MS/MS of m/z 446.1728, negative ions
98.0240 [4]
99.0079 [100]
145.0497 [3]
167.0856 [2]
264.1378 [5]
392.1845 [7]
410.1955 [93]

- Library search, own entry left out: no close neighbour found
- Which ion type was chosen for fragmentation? [M+Cl]-
- Molecular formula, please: C24H29NO5
- What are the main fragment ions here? 410.1955 C24H28NO5-; 392.1845 C24H26NO4-; 99.0079 C4H3O3-; 98.0240 C4H4NO2-
- RDBE: 11
- What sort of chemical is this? Benzenoids > Benzene and substituted derivatives > Biphenyls and derivatives
- Library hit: Sacubitril
- Tentative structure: c1cc(-c2ccccc2)ccc1CC(CC(C)C(=O)OCC)NC(=O)CCC(=O)O
- Which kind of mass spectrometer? Orbitrap ID-X
- CE: NCE 20%
